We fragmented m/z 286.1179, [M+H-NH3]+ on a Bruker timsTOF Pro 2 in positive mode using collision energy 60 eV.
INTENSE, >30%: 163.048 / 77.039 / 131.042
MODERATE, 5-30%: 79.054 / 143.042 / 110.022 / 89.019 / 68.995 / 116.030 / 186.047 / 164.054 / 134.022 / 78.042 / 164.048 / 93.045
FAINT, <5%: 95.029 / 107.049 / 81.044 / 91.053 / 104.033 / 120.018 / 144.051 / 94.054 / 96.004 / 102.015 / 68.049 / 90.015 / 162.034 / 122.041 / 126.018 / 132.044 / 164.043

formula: C13H17F3N4O
smiles: Cn1nc(C(F)(F)F)cc1CNC(=O)C1CC(N)C2CC12
